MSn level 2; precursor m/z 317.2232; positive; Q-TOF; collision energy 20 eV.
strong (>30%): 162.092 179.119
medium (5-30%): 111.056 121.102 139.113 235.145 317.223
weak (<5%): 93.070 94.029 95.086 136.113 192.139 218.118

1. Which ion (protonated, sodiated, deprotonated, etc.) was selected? [M+H]+
2. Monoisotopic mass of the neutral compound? 316.2151
3. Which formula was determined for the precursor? C19H29N2O2+
4. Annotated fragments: 235.145 C13H19N2O2+; 179.119 C10H15N2O+; 162.092 C10H12NO+; 139.113 C9H15O+; 121.102 C9H13+; 111.056 C5H7N2O+
5. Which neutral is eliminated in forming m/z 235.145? C6H10
6. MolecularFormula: C19H28N2O2
7. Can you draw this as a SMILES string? O1CCC(NC(=O)c2cccn2C2CCCC2)CC12CCCC2
